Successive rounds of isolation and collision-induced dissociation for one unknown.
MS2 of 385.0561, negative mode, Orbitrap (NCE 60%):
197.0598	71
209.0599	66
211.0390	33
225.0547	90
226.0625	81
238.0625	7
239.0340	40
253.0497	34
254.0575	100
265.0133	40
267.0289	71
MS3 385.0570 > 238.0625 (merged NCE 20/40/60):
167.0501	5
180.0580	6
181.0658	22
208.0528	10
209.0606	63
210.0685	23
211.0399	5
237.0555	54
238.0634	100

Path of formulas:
C19H13O9- -(C4H3O6)-> C15H10O3-
1. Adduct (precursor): [M-H]-
2. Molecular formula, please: C19H14O9
3. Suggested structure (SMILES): c1(OC)cc(C)c2c(c1C=O)Oc1c(c(C)c(O)c3c1C(O)OC3=O)OC2=O
4. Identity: Stictic acid
